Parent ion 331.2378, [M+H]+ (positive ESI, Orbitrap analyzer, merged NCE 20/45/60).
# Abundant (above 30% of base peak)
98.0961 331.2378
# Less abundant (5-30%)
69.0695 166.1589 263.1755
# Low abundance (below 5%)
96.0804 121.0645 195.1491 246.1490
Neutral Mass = 330.2307
Precursor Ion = C20H31N2O2+
Fragments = 263.1755 C15H23N2O2+; 166.1589 C11H20N+; 98.0961 C6H12N+
Formula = C20H30N2O2
Rdbe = 7
Groups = amide, tertiary amine, benzene ring, piperidine
Smiles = Cc1cccc(OCC(=O)NCC2CCN(C3CCCC3)CC2)c1
